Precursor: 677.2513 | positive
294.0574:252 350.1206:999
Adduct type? [2M+Na]+. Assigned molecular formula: C14H16F3N5O. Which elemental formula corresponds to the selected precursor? C28H32F6N10NaO2+. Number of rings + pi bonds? 8. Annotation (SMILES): CC(C)(C)n1nnc(C(=O)N(CC(F)F)c2ccc(F)cc2)n1. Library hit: 2-tert-butyl-N-(2,2-difluoroethyl)-N-(4-fluorophenyl)-2H-1,2,3,4-tetrazole-5-carboxamide. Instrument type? Bruker timsTOF Pro 2. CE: 20/40/60 eV combined. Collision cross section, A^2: 256.1.
